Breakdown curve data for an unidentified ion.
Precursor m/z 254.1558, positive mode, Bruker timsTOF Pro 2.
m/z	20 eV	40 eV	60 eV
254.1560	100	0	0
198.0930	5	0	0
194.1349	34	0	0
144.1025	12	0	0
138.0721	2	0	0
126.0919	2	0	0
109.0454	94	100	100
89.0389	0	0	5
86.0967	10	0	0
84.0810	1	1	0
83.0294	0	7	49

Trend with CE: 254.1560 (C14H21FNO2+) dominant early, 109.0454 (C7H6F+) dominant late.
adduct	[M+H]+
fragments	194.1349 C12H17FN+, 144.1025 C7H14NO2+, 109.0454 C7H6F+
formula	C14H20FNO2
smiles	CC(C)CN(CCC(=O)O)Cc1ccccc1F
name	3-{[(2-fluorophenyl)methyl](2-methylpropyl)amino}propanoic acid
